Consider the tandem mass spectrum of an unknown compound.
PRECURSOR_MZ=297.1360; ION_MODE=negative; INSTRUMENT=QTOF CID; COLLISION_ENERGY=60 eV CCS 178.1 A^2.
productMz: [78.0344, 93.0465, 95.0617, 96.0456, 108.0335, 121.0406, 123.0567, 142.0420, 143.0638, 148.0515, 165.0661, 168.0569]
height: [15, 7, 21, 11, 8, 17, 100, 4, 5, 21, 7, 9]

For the [M-H]- case the neutral comes to 297.1360 + 1.0073 = 298.1433 Da.
Even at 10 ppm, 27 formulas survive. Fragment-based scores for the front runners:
C16H18N4O2 +1.0 ppm, 98%
C9H18N10S -1.3 ppm, 92%
C13H19FN4O3 -2.8 ppm, 96%
C11H19ClN8 +3.9 ppm, 94%
C9H15FN10O +6.2 ppm, 100%
Result: C16H18N4O2 (+1.0 ppm, RDBE 10). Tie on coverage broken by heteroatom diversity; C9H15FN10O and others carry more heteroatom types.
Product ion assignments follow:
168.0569 C10H6N3-, loss of C6H11NO2
148.0515 C7H6N3O-, loss of C9H11NO
123.0567 C6H7N2O-, loss of C10H10N2O
121.0406 C6H5N2O-, loss of C10H12N2O
108.0335 C5H4N2O-, loss of C11H13N2O
96.0456 C5H6NO-, loss of C11H11N3O
95.0617 C5H7N2-, loss of C11H10N2O2
93.0465 C5H5N2-, loss of C11H12N2O2
78.0344 C5H4N-, loss of C11H13N3O2
Here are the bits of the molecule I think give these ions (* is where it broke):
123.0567 *c1nc(C)c(C)[nH]c1=O
121.0406 *c1nc(C)c(C)[nH]c1=O
96.0456 *C(=O)NC(*)C1CC1
78.0344 *c1ccncc1
We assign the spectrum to N-[cyclopropyl(pyridin-4-yl)methyl]-5,6-dimethyl-3-oxo-3,4-dihydropyrazine-2-carboxamide, formula C16H18N4O2, SMILES c1(C)[nH]c(=O)c(C(=O)NC(c2ccncc2)C2CC2)nc1C.
